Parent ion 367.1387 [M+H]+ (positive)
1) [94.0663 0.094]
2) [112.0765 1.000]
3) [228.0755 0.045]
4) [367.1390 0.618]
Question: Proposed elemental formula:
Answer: C17H17F3N4O2
Question: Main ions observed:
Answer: 228.0755 C10H9F3N3+, 112.0765 C6H10NO+
Question: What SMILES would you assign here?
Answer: O=C(Nc1cnn(-c2ccc(C(F)(F)F)cc2)c1)C1CC2OCCC2N1
Question: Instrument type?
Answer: Bruker timsTOF Pro 2
Question: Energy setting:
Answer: 20 eV
Question: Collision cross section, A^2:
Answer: 194.2
